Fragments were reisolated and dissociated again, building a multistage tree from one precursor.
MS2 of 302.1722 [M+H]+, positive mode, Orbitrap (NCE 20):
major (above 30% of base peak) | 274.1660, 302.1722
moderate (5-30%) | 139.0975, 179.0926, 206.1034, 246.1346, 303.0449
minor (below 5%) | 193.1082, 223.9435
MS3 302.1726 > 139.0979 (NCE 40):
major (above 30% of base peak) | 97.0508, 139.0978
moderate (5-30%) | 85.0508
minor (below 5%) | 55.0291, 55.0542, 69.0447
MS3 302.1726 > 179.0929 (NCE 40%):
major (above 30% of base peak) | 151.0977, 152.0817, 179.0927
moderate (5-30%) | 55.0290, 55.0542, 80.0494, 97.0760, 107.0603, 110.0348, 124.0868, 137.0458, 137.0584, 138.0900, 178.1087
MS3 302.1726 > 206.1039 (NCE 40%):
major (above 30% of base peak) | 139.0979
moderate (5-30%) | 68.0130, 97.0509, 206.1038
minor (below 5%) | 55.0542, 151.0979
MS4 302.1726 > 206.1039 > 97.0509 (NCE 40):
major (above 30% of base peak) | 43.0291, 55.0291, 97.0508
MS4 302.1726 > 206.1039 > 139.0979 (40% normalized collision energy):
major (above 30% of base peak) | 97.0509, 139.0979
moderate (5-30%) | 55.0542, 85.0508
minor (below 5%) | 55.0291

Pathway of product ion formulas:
C14H20N7O+ -(C8H9N3O)-> C6H11N4+
C14H20N7O+ -(C6H9N3)-> C8H11N4O+
Proposed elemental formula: C14H19N7O. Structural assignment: CC1CN(C(=O)c2cn(CC3CCC3)nn2)c2ncnn2C1.
